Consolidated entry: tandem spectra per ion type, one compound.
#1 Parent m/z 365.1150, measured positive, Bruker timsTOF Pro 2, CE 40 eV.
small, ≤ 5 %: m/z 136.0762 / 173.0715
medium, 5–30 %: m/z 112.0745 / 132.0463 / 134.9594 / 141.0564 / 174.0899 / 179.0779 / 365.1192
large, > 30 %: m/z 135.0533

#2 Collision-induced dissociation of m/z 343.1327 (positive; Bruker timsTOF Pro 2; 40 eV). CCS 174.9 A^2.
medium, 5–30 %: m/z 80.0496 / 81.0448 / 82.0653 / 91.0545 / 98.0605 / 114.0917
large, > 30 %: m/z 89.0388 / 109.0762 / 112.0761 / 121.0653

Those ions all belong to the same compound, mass 342.1258 from 365.1150 as [M+Na]+; 342.1254 from 343.1327 as [M+H]+.
- Composition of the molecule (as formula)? C15H22N2O5S
- Peak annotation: from the [M+H]+ precursor, 121.0653 C8H9O+; 112.0761 C6H10NO+; 109.0762 C6H9N2+; 89.0388 C7H5+; 80.0496 C5H6N+
- Which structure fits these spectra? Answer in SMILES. COCc1cccc(S(=O)(=O)N2CCCC2(COC)C(N)=O)c1
- Substance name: 2-(methoxymethyl)-1-[3-(methoxymethyl)benzenesulfonyl]pyrrolidine-2-carboxamide
